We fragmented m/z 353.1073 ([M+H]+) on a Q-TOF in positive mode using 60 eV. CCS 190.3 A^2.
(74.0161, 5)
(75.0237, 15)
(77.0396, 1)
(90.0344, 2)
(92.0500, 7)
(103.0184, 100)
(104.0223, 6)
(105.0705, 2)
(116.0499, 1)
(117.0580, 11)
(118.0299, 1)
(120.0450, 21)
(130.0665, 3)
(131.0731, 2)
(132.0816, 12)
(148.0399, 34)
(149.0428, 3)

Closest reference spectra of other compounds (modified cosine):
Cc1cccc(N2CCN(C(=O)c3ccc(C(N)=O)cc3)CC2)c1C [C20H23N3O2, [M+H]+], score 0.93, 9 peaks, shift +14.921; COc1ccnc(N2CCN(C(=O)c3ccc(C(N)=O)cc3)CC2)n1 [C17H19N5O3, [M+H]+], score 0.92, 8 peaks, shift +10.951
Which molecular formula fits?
C18H16N4O2S
Peak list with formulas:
148.0399 C8H6NO2+; 120.0450 C7H6NO+; 103.0184 C7H3O+; 92.0500 C6H6N+; 75.0237 C6H3+; 74.0161 C6H2+
Which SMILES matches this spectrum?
Cc1ccc(-c2nnc(NC(=O)c3ccc(C(N)=O)cc3)s2)c(C)c1
